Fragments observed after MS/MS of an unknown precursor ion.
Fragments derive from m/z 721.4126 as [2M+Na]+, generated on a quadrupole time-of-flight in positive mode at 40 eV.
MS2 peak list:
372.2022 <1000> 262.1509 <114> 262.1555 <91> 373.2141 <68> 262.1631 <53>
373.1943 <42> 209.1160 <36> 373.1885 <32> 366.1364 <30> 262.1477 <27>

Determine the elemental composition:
C17H27N5O3
Assigned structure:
CC(c1nc(C2CC2)no1)N1CCN(C(=O)CN2CCOCC2)CC1
Compound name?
1-{4-[1-(3-cyclopropyl-1,2,4-oxadiazol-5-yl)ethyl]piperazin-1-yl}-2-(morpholin-4-yl)ethan-1-one
